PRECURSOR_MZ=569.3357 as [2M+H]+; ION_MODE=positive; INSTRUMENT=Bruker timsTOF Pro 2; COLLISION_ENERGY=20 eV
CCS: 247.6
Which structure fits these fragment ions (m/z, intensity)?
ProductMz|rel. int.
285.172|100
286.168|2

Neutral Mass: 284.1637
Formula: C16H20N4O
Fragments: 285.172 C16H21N4O+
